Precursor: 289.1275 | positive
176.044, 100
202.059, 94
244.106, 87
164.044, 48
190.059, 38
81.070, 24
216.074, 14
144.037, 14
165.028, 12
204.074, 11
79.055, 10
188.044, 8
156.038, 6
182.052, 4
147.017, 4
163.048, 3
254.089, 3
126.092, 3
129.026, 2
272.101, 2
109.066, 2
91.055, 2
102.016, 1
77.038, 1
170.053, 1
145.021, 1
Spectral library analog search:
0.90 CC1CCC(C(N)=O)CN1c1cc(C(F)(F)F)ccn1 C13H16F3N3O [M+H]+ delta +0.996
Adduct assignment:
[M+H]+
What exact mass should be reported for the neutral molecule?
288.1198
Which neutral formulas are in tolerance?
C12H15F3N4O (+1.5 ppm), C14H21FO3S (+2.4 ppm), C12H23F3S2 (+3.1 ppm), C10H20N6S2 (+3.9 ppm), C9H16N6O5 (+7.0 ppm); 29 CHNOPSFCl formulas within 10 ppm
Chemical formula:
C12H15F3N4O
Which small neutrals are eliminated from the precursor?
CH3NO (formamide (or NH3 + CO)) to 244.106
Output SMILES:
CC1CCC(C(N)=O)CN1c1nccc(C(F)(F)F)n1
Which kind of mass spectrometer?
Bruker timsTOF Pro 2
Energy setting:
40 eV
Collision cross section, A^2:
157.0
